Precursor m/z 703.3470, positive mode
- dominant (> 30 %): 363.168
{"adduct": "[2M+Na]+", "formula": "C20H24N2O3", "instrument": "Bruker timsTOF Pro 2", "collision_energy": "stepped 20/40/60 eV", "ccs": "265.7"}
